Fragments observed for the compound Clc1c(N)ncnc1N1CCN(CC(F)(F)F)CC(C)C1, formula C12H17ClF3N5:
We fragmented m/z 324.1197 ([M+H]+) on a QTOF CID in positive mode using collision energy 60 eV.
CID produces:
strong (>30%): 157.0284 [C5H6ClN4+] 171.0441 [C6H8ClN4+] 127.0064 144.0332 100.9909 130.0172 [C4H5ClN3+] 143.0249 [C5H6ClN3+]
medium (5-30%): 110.0218 [C3H3F3N+] 142.0175 [C5H5ClN3+] 112.0375 [C3H5F3N+] 92.0314 [C3H4F2N+] 117.0095 112.9907 [C4H2ClN2+] 129.0092 [C4H4ClN3+] 140.0689 [C5H9F3N+] 83.0109 [C2H2F3+]
CCS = 162.6
